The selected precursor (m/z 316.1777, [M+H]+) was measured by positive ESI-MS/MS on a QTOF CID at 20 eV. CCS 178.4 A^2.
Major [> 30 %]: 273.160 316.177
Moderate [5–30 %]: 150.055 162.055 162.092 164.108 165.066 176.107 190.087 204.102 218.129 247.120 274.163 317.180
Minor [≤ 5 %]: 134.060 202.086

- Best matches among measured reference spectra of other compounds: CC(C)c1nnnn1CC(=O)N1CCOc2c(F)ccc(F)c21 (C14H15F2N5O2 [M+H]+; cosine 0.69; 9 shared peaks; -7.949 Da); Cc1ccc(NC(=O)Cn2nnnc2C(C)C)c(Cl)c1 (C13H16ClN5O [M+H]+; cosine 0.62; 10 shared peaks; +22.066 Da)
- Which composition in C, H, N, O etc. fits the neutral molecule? C16H21N5O2
- Precursor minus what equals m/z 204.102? C4H8N4
- Total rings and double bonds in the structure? 9
- Suggested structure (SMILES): C(C)C1CN(C(=O)Cn2nnnc2C(C)C)c2ccccc2O1
- Substance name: 1-(2-ethyl-3,4-dihydro-2H-1,4-benzoxazin-4-yl)-2-[5-(propan-2-yl)-1H-1,2,3,4-tetrazol-1-yl]ethan-1-one
